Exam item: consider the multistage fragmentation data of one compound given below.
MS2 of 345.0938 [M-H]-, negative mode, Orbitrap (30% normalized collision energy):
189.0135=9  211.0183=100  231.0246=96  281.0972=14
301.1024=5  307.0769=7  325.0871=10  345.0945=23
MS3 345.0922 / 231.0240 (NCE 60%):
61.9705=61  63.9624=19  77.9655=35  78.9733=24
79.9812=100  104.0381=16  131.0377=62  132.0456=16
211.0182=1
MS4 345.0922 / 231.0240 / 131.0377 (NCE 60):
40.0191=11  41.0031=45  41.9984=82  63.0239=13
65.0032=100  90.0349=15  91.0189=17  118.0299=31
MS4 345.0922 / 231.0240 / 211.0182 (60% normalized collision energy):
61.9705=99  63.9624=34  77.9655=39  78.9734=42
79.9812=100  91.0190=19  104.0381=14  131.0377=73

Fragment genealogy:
C14H18FN2O5S-, minus C6H10O2 gives C8H8FN2O3S-, minus FH3NO2S gives C8H5NO-
C14H18FN2O5S-, minus C6H10O2 gives C8H8FN2O3S-, minus FH gives C8H7N2O3S-
1. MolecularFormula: C14H19FN2O5S
2. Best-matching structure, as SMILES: CC(=O)Nc1cc(S(=O)(=O)NC(C)(C)CCC(=O)O)ccc1F
